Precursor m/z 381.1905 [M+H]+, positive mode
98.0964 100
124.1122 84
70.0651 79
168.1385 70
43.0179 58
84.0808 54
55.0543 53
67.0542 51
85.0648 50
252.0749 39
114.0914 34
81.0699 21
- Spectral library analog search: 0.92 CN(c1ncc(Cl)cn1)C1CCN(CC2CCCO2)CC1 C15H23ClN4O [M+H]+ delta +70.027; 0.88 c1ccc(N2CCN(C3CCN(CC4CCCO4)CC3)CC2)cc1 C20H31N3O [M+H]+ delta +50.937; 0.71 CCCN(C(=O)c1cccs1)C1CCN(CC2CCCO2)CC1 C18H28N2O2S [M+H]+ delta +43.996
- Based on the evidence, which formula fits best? C19H23F3N4O
- What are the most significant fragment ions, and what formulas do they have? 168.1385 C10H18NO+, 124.1122 C8H14N+, 98.0964 C6H12N+, 84.0808 C5H10N+, 70.0651 C4H8N+, 67.0542 C5H7+, 55.0543 C4H7+, 43.0179 C2H3O+
- Identify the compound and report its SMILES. c12ccccc1c(NC1CCN(CC3CCCO3)CC1)nc(C(F)(F)F)n2
- Instrument: Orbitrap ID-X
- CE: 60% (normalized)
